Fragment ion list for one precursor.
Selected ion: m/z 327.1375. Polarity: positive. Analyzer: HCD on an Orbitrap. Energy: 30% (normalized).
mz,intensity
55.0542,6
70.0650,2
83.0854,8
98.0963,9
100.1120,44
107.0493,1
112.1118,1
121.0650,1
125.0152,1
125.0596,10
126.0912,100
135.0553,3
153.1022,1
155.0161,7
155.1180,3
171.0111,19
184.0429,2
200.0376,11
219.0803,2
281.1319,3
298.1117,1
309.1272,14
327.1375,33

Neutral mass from [M+H]+: 327.1375 - 1.0073 = 326.1302 Da.
Accurate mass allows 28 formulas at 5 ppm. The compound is C15H22N2O4S (+0.6 ppm, 6 rings plus double bonds).
Fragment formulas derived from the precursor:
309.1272 C15H21N2O3S+, loss of water (H2O)
200.0376 C8H10NO3S+, loss of C7H13NO
171.0111 C7H7O3S+, loss of C8H16N2O
126.0912 C7H12NO+, loss of C8H11NO3S
100.1120 C6H14N+, loss of C9H9NO4S
Substructure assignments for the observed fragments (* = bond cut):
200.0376 *CNS(=O)(=O)c1cccc(OC)c1
171.0111 *S(=O)(=O)c1cccc(OC)c1
126.0912 *C(=O)N1CCCCCC1
100.1120 *N1CCCCCC1
Identified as COc1cccc(S(=O)(=O)NCC(=O)N2CCCCCC2)c1 (molecular formula C15H22N2O4S).
